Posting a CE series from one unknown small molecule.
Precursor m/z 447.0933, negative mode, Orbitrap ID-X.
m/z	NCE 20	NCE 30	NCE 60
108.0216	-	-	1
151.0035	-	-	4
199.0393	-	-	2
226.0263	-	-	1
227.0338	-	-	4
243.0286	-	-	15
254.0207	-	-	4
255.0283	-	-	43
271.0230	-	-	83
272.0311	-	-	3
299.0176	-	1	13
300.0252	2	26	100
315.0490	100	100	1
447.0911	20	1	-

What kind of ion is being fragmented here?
[M-H]-
Q: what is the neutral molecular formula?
C21H20O11
What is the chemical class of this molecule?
Phenylpropanoids and polyketides > Flavonoids > Flavonoid glycosides
Origin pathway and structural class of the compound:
Shikimates and Phenylpropanoids; Flavonoids; Flavonols
Annotated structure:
COc1c(-c2ccc(O)c(OC3OCC(O)C(O)C3O)c2)oc2cc(O)cc(O)c2c1=O
What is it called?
Quercetin 3-methyl ether 3'-xyloside
Has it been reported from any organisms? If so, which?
Nymphaea alba, Dacrycarpus dacrydioides
